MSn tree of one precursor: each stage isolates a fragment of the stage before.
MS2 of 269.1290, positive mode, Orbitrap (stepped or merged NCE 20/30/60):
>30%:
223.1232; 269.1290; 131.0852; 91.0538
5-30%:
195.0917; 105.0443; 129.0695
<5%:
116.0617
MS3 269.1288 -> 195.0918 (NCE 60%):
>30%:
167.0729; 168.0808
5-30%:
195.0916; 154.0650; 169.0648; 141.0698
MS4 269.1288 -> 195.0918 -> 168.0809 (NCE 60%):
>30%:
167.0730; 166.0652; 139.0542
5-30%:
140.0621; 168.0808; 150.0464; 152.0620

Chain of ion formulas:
C16H17N2O2+ -(C3H6O2)-> C13H11N2+ -(CHN)-> C12H10N+
adduct: [M+H]+
formula: C16H16N2O2
smiles: c1ccccc1C1CCN(c2cccc(C(=O)O)n2)C1
